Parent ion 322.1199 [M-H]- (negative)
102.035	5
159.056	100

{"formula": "C18H17N3O3", "smiles": "CCOc1ccc(NC(=O)Cc2n[nH]c(=O)c3ccccc23)cc1", "name": "N-(4-ethoxyphenyl)-2-(4-oxo-3,4-dihydrophthalazin-1-yl)acetamide", "instrument": "Bruker timsTOF Pro 2", "collision_energy": "40 eV", "ccs": "185.0"}
